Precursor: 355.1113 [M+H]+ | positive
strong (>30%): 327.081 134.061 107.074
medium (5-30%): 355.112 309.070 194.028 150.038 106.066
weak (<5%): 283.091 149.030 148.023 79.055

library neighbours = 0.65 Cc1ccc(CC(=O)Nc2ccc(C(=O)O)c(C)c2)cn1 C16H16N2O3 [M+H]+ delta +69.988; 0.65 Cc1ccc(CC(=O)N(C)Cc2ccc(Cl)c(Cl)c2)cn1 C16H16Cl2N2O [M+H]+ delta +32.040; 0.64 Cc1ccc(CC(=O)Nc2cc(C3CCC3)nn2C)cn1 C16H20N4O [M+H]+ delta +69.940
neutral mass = 354.1038
formula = C19H18N2O3S
rdbe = 12
smiles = CCOC(=O)c1cc2cc(NC(=O)Cc3ccc(C)nc3)ccc2s1
name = ethyl 5-[2-(6-methylpyridin-3-yl)acetamido]-1-benzothiophene-2-carboxylate
instrument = Bruker timsTOF Pro 2
collision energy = 40 eV
ccs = 198.4
